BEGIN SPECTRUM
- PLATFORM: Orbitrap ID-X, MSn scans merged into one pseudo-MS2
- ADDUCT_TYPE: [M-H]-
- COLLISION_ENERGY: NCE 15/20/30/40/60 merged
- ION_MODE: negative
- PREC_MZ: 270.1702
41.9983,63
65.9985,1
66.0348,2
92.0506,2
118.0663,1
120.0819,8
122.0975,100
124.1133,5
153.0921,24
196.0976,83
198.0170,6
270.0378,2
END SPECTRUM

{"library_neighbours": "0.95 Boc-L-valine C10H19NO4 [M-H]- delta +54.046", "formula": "C14H25NO4", "fragments": "196.0976 C10H14NO3-; 122.0975 C8H12N-; 41.9983 CNO-", "diagnostic_ions": "41.9983 = cyanate", "rdbe": "3", "smiles": "CC(C)(C)OC(=O)NC(CC1CCCCC1)C(=O)O", "name": "Boc-dl-cha-oh"}
